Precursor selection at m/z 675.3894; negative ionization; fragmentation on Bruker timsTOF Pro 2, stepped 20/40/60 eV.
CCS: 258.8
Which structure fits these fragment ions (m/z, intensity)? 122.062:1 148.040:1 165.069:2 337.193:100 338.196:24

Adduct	[2M-H]-
Formula	C21H26N2O2
Fragments	337.193 C21H25N2O2-
Smiles	CC1(C)CCc2ccccc2C(NC(=O)CCc2ccc(=O)[nH]c2)C1
